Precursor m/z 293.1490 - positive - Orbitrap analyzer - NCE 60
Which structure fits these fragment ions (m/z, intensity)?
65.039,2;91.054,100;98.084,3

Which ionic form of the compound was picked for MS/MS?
[M+H]+
Which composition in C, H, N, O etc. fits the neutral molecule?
C15H20N2O4
SMILES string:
O=C(O)CN1CCCN(C(=O)OCc2ccccc2)CC1
